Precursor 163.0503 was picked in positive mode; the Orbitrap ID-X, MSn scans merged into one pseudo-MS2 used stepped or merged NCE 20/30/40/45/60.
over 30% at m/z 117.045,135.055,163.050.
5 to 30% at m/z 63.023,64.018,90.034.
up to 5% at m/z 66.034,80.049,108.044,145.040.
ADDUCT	[M+H]+
NEUTRAL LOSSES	H2O (water) to 145.040, CO (carbon monoxide) to 135.055, CH2O2 (formic acid (or H2O + CO)) to 117.045
FORMULA	C8H6N2O2
SMILES	O=C(O)c1ccc2[nH]ccc2n1
